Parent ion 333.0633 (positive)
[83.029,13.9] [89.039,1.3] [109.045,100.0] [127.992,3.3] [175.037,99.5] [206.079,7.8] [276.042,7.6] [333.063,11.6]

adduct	[M+H]+
neutral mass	332.0555
formula	C12H11F3N4O2S
precursor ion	C12H12F3N4O2S+
smiles	CN(Cc1ccccc1OC(F)(F)F)C(=O)Nc1nncs1
instrument	Bruker timsTOF Pro 2
collision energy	stepped 20/40/60 eV
ccs	161.2
